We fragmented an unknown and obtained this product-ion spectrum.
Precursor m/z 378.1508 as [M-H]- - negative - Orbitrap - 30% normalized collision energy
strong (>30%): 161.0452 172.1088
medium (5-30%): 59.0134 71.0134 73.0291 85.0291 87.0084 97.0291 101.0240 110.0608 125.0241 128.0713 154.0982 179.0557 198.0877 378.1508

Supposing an [M-H]- ion, M works out to 378.1508 + 1.0073 = 379.1581 Da.
41 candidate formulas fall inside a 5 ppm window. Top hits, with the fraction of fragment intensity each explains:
C13H20F3N7O3 +0.3 ppm, 100%
C15H26FN3O5S +0.9 ppm, 96%
C14H25N3O9 -2.6 ppm, 100%
C10H21F4N7O4 -2.7 ppm, 95%
C11H25F3N5O4P -4.1 ppm, 95%
Parsimony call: C14H25N3O9 (-2.6 ppm, RDBE 4) beats C13H20F3N7O3, which covers the fragments equally but needs more heteroatom kinds.
The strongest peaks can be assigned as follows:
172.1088 C7H14N3O2-, loss of C7H10O7
161.0452 C6H9O5-, loss of C8H15N3O4
154.0982 C7H12N3O-, loss of C7H12O8
128.0713 C6H10NO2-, loss of C8H14N2O7
110.0608 C6H8NO-, loss of C8H16N2O8
101.0240 C4H5O3-, loss of C10H19N3O6
85.0291 C4H5O2-, loss of C10H19N3O7
Likely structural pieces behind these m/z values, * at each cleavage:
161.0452 *C1C(O)C(O)C(O)C(O)C1O
154.0982 *C(N)=NC1CC(N)C(*)OC1C
128.0713 *OC1OC(C)C(*)CC1N
110.0608 *C1CC(N)C(*)OC1C
Compound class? Organooxygen compounds / Carbohydrates and carbohydrate conjugates
What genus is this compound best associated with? Streptomyces
Identity: Kasuminl, C14H25N3O9, structure OC1C(O)C(O)C(OC2OC(C)C(N=C(N)C(=O)O)CC2N)C(O)C1O.
